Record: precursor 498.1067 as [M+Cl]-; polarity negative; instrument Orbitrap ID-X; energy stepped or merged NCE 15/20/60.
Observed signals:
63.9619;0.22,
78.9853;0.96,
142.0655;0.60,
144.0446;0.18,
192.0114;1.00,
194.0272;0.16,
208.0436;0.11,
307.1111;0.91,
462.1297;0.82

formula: C22H23F2N3O4S
groups: amide; benzene ring; indole; aryl fluoride
smiles: Fc1cc(F)ccc1NC(=O)CS(=O)(=O)c1cn(CC(=O)N(CC)CC)c2ccccc12
